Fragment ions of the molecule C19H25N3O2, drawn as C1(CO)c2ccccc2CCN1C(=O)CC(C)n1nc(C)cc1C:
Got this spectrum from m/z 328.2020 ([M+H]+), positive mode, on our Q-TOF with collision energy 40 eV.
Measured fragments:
**W (≤ 5 %)** 91.0549,128.0629
**M (5–30 %)** 69.0345,117.0707,119.0862,123.0924,147.0810,190.0871,214.1237
**S (> 30 %)** 97.0766,129.0706,146.0972,164.1077,165.1032
